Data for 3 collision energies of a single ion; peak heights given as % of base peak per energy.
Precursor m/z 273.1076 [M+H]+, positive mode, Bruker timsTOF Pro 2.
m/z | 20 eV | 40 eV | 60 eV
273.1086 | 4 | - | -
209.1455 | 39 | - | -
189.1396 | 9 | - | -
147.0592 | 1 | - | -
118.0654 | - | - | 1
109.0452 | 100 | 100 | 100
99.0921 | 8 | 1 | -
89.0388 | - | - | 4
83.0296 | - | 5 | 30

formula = C12H17FN2O2S
smiles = CC1CN(S(=O)(=O)Cc2ccc(F)cc2)CCN1
